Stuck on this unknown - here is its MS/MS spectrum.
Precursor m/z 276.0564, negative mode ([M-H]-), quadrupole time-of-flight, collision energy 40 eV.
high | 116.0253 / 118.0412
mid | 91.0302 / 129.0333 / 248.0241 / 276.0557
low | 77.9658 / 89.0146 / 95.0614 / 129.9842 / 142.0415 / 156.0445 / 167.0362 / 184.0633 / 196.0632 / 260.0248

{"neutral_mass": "277.0633", "precursor_ion": "C11H10N5O2S-", "formula": "C11H11N5O2S", "rdbe": "9", "smiles": "N(c1ccc(C#N)cn1)S(=O)(=O)c1cnn(CC)c1", "name": "N-(5-cyanopyridin-2-yl)-1-ethyl-1H-pyrazole-4-sulfonamide"}
